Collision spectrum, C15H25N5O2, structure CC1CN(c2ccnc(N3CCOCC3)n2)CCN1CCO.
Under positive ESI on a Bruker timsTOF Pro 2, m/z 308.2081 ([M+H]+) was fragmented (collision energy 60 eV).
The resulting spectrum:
Peak: 93.045 / 100
Peak: 95.061 / 58
Peak: 107.048 / 48
Peak: 120.056 / 67
Peak: 122.071 / 61
Peak: 134.072 / 52
Peak: 136.087 / 66
Peak: 149.083 / 88
Peak: 163.098 / 79
Peak: 177.114 / 60
Peak: 193.109 / 68
Peak: 207.124 / 55
CCS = 177.5
